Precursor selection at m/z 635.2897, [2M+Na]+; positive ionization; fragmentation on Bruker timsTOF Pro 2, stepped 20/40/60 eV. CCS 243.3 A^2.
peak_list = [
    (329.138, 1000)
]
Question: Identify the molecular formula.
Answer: C15H19FN4O2
Question: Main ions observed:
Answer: 329.138 C15H19FN4NaO2+
